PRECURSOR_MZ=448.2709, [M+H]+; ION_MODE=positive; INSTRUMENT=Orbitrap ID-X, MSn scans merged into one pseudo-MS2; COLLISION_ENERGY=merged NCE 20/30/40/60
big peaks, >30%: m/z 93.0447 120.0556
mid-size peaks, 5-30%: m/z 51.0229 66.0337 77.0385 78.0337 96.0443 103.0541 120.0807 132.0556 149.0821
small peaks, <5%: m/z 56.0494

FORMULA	C26H33N5O2
PRECURSOR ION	C26H34N5O2+
SMILES	CC(C)C1CCC(C(=O)NC(Cc2ccccc2)C(=O)NCc2nnc3ccccn23)CC1
